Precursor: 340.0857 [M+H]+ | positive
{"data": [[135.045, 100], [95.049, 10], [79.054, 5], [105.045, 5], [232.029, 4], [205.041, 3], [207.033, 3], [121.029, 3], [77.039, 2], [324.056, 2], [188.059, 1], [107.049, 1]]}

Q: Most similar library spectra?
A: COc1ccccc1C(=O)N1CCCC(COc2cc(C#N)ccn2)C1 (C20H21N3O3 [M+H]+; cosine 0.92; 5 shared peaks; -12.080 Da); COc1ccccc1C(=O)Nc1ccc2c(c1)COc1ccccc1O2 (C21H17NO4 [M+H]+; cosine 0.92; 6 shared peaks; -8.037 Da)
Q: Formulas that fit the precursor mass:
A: C12H19Cl2F4NO (+1.3 ppm), C10H16Cl2FN7O (+2.0 ppm), C16H19ClNO3P (-2.0 ppm), C18H14ClN3O2 (+2.9 ppm), C8H12ClF2N9O2 (+4.0 ppm); 41 CHNOPSFCl formulas within 5 ppm
Q: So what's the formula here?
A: C18H14ClN3O2
Q: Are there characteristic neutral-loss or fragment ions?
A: 135.045 = methylenedioxybenzyl or methoxybenzoyl
Q: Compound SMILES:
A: COc1ccccc1C(=O)Nc1cnc(-c2ccc(Cl)cc2)nc1
Q: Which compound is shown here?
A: N-[2-(4-chlorophenyl)pyrimidin-5-yl]-2-methoxybenzamide
Q: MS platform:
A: Orbitrap ID-X
Q: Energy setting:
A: NCE 60%
